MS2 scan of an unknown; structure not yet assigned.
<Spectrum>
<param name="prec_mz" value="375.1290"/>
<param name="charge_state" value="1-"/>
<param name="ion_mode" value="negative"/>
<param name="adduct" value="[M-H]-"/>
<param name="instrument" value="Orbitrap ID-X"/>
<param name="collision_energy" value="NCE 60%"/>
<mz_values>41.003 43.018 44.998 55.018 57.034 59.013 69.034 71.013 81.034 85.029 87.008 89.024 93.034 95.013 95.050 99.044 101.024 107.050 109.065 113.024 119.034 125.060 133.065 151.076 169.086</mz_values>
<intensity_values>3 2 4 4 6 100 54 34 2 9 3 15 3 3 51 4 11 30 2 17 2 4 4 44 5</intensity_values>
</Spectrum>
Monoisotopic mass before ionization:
376.1369
Precursor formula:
C16H23O10-
What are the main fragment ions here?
95.050 C6H7O-; 69.034 C4H5O-; 59.013 C2H3O2-
What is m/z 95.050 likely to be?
C6H7O-
Mass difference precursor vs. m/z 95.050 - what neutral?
C10H16O9
Any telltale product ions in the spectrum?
113.024 = hexuronic-acid or hexose ring fragment, 59.013 = acetate or sugar cross-ring ion
Neutral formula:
C16H24O10
Rings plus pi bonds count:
5
What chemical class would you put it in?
Lipids and lipid-like molecules > Prenol lipids > Terpene glycosides
Natural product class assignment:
Terpenoids; Monoterpenoids; Iridoids monoterpenoids
Which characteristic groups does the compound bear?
carboxylic acid, alcohol, glycoside
Give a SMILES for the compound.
CC1C(O)CC2C(C(=O)O)=COC(OC3OC(CO)C(O)C(O)C3O)C21
Assigned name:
8-Epiloganic acid
